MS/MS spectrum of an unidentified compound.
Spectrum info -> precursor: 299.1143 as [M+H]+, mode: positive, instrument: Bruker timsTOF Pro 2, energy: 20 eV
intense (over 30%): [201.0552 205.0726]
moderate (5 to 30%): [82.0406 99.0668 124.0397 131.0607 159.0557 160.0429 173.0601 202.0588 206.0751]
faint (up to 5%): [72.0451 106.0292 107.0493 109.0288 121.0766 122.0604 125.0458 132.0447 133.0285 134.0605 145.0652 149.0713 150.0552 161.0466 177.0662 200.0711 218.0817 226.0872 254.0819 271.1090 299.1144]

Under [M+H]+, neutral M equals 299.1143 - 1.0073 = 298.1070 Da.
The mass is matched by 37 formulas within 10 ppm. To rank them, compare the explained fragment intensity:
C15H14N4O3 +1.5 ppm, 89%
C7H16ClFN8O2 +0.5 ppm, 80%
C12H18N4O3S -9.9 ppm, 73%
C8H20ClN6O2P -1.2 ppm, 72%
C12H15FN4O4 -2.4 ppm, 69%
Result: C15H14N4O3 explains the most MS/MS signal at +1.5 ppm, RDBE 11.
Proposed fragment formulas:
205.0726 C9H9N4O2+, loss of C6H6O
201.0552 C12H9O3+, loss of C3H6N4
173.0601 C11H9O2+, loss of C4H6N4O
124.0397 C6H6NO2+, loss of C9H9N3O
82.0406 C3H4N3+, loss of C12H11NO3
Substructure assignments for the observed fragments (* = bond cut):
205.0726 *Cc1ccoc1C(=O)NCc1c[nH]nn1
201.0552 *C(=O)c1occc1COc1ccccc1
173.0601 *c1occc1COc1ccccc1
82.0406 *Cc1c[nH]nn1
ID: O=C(NCc1c[nH]nn1)c1occc1COc1ccccc1  FORMULA: C15H14N4O3
